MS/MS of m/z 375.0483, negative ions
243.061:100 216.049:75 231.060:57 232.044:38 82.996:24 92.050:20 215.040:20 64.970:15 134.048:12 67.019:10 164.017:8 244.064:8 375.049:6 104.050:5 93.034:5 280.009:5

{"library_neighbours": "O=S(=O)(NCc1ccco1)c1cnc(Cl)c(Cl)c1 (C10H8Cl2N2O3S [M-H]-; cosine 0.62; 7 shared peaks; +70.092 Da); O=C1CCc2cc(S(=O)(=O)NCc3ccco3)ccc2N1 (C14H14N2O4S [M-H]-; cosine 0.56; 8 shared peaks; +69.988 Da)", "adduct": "[M-H]-", "formula": "C17H16N2O4S2", "fragments": "280.009 C12H10NO3S2-; 216.049 C12H10NOS-; 104.050 C7H6N-; 92.050 C6H6N-; 82.996 C4H3S-; 67.019 C4H3O-; 64.970 HO2S-", "rdbe": "11", "smiles": "O=C(NCc1cccs1)c1ccc(S(=O)(=O)NCc2ccco2)cc1", "name": "4-{[(furan-2-yl)methyl]sulfamoyl}-N-[(thiophen-2-yl)methyl]benzamide", "instrument": "Bruker timsTOF Pro 2", "collision_energy": "40 eV", "ccs": "195.5"}
